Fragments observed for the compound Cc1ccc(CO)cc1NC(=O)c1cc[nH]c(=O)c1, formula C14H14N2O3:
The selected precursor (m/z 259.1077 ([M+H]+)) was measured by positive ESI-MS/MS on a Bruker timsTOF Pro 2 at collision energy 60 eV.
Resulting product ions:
77.0262 22
77.0396 20
94.0296 100
103.0540 23
122.0243 25
141.0688 20
142.0655 19
143.0736 22
